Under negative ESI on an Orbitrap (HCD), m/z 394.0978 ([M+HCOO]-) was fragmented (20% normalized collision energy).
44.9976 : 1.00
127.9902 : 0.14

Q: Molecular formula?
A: C17H17ClFN3O2
Q: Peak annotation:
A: 127.9902 C5H3ClNO-
Q: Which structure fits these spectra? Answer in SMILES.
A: O=C(NCc1ccc(F)cc1)N1CCC(Oc2ccncc2Cl)C1
